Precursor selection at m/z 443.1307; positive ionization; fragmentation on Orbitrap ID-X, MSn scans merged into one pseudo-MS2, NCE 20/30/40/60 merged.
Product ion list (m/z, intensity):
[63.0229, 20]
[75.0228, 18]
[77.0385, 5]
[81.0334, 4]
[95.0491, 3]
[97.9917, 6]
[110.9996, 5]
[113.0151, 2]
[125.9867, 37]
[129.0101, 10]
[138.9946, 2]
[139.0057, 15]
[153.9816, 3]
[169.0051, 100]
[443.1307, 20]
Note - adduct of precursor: [M+H]+. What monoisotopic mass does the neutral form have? 442.1230. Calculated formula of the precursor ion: C22H24ClN4O2S+. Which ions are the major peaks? 169.0051 C8H6ClO2+; 125.9867 C6H3ClO+; 63.0229 C5H3+. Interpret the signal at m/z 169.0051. C8H6ClO2+. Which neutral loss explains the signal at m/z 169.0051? C14H18N4S. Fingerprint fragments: 77.0385 = phenyl. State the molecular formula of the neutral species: C22H23ClN4O2S. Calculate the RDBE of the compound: 13. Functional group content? amide; methoxy; benzene ring; pyridine; piperazine; thiazole; aryl chloride. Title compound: 1-(4-chloro-2-methoxybenzoyl)-4-[5-(4,5-dimethyl-1,3-thiazol-2-yl)pyridin-2-yl]piperazine. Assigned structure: COc1cc(Cl)ccc1C(=O)N1CCN(c2ccc(-c3nc(C)c(C)s3)cn2)CC1.
